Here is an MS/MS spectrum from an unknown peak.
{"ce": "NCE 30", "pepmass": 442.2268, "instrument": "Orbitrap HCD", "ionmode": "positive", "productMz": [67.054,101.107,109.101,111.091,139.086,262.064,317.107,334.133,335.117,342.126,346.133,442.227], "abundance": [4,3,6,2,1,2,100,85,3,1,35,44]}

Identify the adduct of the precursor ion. [M+H]+
How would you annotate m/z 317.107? C15H17N4O2S+
Formula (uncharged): C23H31N5O2S
Rings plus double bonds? 11
Candidate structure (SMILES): CN1CCN(C(=O)c2cc(-c3cccs3)n(CC(=O)NCCC3=CCCCC3)n2)CC1
